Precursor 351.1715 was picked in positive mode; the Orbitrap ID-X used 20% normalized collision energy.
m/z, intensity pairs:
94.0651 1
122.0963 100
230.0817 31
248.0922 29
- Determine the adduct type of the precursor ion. [M+H]+
- Formulas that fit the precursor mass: C15H28Cl2N4O (+0.6 ppm), C14H22N8OS (+1.4 ppm), C21H22N2O3 (+3.4 ppm); 28 CHNOPSFCl formulas within 5 ppm
- Write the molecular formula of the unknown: C21H22N2O3
- What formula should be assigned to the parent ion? C21H23N2O3+
- Main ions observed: 230.0817 C13H12NO3+, 122.0963 C8H12N+
